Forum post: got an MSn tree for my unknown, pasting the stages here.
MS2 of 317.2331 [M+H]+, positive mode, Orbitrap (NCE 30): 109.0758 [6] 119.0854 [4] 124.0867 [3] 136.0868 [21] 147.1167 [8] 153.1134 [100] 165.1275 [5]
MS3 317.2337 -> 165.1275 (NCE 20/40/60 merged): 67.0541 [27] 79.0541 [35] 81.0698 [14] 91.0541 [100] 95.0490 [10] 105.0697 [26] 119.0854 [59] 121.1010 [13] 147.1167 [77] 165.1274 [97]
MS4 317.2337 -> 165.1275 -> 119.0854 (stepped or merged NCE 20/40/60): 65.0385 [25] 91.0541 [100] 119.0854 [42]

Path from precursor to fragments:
C18H29N4O+ -(C7H12N4)-> C11H17O+ -(C2H6O)-> C9H11+
FORMULA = C18H28N4O
SMILES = Cn1nc(C2CC2)nc1CNC1(CO)C2CC3CC(C2)CC1C3
